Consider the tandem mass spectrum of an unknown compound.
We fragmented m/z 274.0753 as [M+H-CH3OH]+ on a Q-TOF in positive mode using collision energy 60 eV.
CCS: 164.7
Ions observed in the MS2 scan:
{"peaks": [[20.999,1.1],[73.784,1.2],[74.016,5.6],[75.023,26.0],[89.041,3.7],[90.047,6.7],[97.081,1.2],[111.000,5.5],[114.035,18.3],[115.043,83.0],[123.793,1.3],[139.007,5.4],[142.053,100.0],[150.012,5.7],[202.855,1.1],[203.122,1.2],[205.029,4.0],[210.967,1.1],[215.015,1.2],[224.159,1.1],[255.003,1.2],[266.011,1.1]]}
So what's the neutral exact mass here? 305.0931
Any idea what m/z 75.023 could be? C6H3+
Interpret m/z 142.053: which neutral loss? C5H7ClNO
Elemental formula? C15H16ClN3O2
What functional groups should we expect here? amide, methoxy, benzene ring, pyrazole, aryl chloride
Structure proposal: COCC1(NC(=O)c2ccn(-c3ccc(Cl)cc3)n2)CC1
What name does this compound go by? 1-(4-chlorophenyl)-N-[1-(methoxymethyl)cyclopropyl]-1H-pyrazole-3-carboxamide
